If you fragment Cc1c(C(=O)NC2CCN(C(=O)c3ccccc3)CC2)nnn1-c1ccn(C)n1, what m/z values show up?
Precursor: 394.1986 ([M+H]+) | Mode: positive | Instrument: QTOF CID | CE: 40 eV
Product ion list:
77.039 (161), 105.034 (999), 107.061 (22), 109.077 (26), 121.040 (35), 122.072 (35), 124.088 (71), 134.071 (137), 136.087 (42), 162.067 (213), 164.082 (41), 187.124 (66), 188.108 (67)
Ion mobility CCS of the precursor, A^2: 195.6
